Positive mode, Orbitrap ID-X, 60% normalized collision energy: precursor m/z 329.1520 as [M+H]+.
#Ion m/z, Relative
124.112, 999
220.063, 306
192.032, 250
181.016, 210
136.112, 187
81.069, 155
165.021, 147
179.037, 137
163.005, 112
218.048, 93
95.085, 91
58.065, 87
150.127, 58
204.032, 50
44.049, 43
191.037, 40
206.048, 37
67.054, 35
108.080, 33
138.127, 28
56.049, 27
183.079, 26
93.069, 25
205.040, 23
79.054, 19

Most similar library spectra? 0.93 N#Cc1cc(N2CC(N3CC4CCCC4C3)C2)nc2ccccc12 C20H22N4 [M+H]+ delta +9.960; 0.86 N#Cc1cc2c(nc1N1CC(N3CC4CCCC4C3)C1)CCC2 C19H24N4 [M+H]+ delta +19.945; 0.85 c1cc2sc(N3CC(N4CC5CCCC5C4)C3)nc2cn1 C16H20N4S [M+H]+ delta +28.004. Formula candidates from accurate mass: C12H22F2N2O6 (+0.4 ppm), C18H21ClN4 (-2.3 ppm), C23H20O2 (-4.9 ppm), C11H26ClN4O3P (+4.9 ppm); 27 CHNOPSFCl formulas within 5 ppm. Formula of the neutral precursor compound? C18H21ClN4. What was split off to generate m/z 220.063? C7H11N. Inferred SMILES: C1C(N2CC3CCCC3C2)CN1c1cnc2cc(Cl)ccc2n1.
